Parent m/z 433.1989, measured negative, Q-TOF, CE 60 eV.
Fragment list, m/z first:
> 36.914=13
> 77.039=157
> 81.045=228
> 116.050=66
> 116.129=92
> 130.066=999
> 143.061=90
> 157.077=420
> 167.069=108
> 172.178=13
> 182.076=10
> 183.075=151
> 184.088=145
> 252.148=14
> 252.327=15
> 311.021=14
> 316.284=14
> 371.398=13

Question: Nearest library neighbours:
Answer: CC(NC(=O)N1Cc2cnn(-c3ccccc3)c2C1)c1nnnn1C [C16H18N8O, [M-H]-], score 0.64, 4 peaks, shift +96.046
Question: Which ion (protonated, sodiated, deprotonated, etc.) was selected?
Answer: [M+HCOO]-
Question: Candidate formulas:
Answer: C22H24N6O (-1.2 ppm), C20H33ClO5 (-2.5 ppm), C19H30F2N2O2S (+2.8 ppm), C21H28F4O2 (-4.8 ppm), C14H33N2O8P (+8.4 ppm); 78 CHNOPSFCl formulas within 10 ppm
Question: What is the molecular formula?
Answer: C22H24N6O
Question: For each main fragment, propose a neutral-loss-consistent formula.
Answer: 157.077 C10H9N2-; 130.066 C9H8N-; 81.045 C4H5N2-
Question: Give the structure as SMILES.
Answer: O=C(NC1CCN(c2ccccn2)CC1)N1Cc2cnn(-c3ccccc3)c2C1
